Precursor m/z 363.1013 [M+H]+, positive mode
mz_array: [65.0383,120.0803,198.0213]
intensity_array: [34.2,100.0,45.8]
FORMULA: C17H18N2O5S
PRECURSOR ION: C17H19N2O5S+
FRAGMENTS: 198.0213 C8H8NO3S+, 120.0803 C8H10N+
RDBE: 10
SMILES: CC(=O)Nc1ccc(S(=O)(=O)NC(Cc2ccccc2)C(=O)O)cc1
INSTRUMENT: Orbitrap ID-X
COLLISION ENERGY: NCE 20/30/60 merged
